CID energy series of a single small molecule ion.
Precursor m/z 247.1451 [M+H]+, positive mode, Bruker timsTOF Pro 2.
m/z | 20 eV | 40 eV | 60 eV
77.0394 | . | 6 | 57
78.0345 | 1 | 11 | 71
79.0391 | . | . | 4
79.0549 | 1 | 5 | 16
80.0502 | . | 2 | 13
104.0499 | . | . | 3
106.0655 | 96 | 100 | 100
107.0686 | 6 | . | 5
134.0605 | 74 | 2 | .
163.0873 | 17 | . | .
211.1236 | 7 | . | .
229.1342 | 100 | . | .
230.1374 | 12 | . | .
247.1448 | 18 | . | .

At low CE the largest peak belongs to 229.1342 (C14H17N2O+); by high CE, 106.0655 (C7H8N+) is largest.
Exercise: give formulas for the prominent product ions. 229.1342 C14H17N2O+, 163.0873 C9H11N2O+, 134.0605 C8H8NO+, 106.0655 C7H8N+, 80.0502 C5H6N+, 79.0549 C6H7+, 78.0345 C5H4N+, 77.0394 C6H5+
Predicted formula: C14H18N2O2
Deduced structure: CCc1cccnc1C(=O)N1CC(O)C2(CC2)C1
